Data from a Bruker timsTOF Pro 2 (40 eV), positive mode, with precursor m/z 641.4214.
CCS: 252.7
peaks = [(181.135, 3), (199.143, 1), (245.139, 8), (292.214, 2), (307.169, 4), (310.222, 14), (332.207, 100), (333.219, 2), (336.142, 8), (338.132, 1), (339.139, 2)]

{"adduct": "[2M+Na]+", "formula": "C15H27N5O2", "smiles": "C(=O)(CC1(O)CCCN(Cc2ncnn2C(C)C)C1)N(C)C", "name": "2-(3-hydroxy-1-{[1-(propan-2-yl)-1H-1,2,4-triazol-5-yl]methyl}piperidin-3-yl)-N,N-dimethylacetamide"}
